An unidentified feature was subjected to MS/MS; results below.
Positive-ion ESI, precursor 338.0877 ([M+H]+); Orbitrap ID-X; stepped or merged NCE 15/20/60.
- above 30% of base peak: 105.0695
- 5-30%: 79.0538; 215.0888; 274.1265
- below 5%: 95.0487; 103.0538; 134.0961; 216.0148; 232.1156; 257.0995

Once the [M+H]+ adduct is accounted for, M = 338.0877 - 1.0073 = 337.0804 Da.
Candidates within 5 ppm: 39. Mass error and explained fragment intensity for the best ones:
C16H19NO3S2 -0.6 ppm, 100%
C10H20N5O2PS2 +2.4 ppm, 95%
C13H20FNO4S2 -4.0 ppm, 94%
Assigned: C16H19NO3S2; ppm error -0.6; rings + double bonds 8.
Fragment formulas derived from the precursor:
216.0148 C8H10NO2S2+, loss of C8H10O
105.0695 C8H9+, loss of C8H11NO3S2
103.0538 C8H7+, loss of C8H13NO3S2
79.0538 C6H7+, loss of C10H13NO3S2
Which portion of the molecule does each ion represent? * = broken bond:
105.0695 *Cc1cccc(C)c1
103.0538 *Cc1cccc(C)c1
79.0538 *c1cccc(*)c1
Candidate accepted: CC(=O)c1ccc(CCNS(=O)(=O)Cc2cccc(C)c2)s1, C16H19NO3S2.
